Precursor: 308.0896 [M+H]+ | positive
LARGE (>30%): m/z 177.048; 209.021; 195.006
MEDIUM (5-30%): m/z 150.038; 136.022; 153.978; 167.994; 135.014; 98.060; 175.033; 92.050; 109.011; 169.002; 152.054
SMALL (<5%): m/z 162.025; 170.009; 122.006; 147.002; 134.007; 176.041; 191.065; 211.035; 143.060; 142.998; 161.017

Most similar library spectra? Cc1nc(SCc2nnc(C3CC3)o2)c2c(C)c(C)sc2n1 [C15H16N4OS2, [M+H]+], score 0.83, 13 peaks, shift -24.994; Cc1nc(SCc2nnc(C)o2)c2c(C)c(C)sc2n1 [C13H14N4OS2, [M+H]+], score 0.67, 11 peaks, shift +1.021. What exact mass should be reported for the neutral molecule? 307.0813. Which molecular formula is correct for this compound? C14H17N3OS2. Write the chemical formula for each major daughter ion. 209.021 C9H9N2S2+; 195.006 C8H7N2S2+; 177.048 C9H9N2S+; 176.041 C9H8N2S+; 175.033 C9H7N2S+; 162.025 C8H6N2S+; 98.060 C5H8NO+. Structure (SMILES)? Cc1nc(SC2CCN(C)C2=O)c2c(C)c(C)sc2n1. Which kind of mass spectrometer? Bruker timsTOF Pro 2. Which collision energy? 60 eV.
